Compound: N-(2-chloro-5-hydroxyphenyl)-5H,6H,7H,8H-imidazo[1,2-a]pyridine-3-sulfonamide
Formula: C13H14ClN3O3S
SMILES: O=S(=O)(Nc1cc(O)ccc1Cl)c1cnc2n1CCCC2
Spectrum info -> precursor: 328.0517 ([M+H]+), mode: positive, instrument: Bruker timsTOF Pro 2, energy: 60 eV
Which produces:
strong (>30%): 122.0845
medium (5-30%): 80.0502 82.0660 121.0767 143.0139
weak (<5%): 81.0468
CCS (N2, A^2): 167.8
